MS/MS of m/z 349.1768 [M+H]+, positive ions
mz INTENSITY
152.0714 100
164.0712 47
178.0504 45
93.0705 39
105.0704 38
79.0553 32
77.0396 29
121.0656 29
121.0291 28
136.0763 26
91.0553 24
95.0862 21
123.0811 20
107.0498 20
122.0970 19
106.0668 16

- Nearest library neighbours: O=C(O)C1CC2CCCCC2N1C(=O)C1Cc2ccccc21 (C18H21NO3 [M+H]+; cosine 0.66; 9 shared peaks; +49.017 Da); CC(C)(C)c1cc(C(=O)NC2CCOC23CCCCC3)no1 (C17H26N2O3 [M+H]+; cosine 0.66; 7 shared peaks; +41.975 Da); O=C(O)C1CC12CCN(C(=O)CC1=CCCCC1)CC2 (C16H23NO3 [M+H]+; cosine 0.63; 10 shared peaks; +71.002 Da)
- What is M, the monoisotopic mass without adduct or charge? 348.1685
- Which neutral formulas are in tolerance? C19H28N2S2 (+0.4 ppm), C18H30ClFOS (+1.5 ppm), C18H24N2O5 (+2.9 ppm), C14H28F3O4P (+5.1 ppm), C13H25ClN6O3 (+5.3 ppm); 51 CHNOPSFCl formulas within 10 ppm
- Identify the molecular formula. C18H24N2O5
- What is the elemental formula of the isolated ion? C18H25N2O5+
- Neutral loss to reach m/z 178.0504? C9H17NO2
- Any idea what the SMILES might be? CNC(=O)c1cccc(OCC(=O)NC2CC(O)C23CCOCC3)c1
- Instrument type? Bruker timsTOF Pro 2
- Collision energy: 40 eV
- Collision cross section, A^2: 175.6
